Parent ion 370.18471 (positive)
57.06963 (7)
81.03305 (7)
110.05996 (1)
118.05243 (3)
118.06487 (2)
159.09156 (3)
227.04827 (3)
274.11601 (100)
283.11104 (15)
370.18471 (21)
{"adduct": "[M+Na]+", "formula": "C17H25N5O3", "precursor_ion": "C17H25N5NaO3+", "fragments": "274.11601 C12H17N3NaO3+, 81.03305 C5H5O+, 57.06963 C4H9+", "smiles": "Cc1cc(C)n(CCC(=O)N2CCCC(OCc3nc(C)no3)C2)n1", "name": "3-(3,5-DIMETHYL-1H-PYRAZOL-1-YL)-1-{3-[(3-METHYL-1,2,4-OXADIAZOL-5-YL)METHOXY]PIPERIDIN-1-YL}PROPAN-1-ONE", "instrument": "Orbitrap ID-X, MSn scans merged into one pseudo-MS2", "collision_energy": "merged NCE 20/30/40/60"}
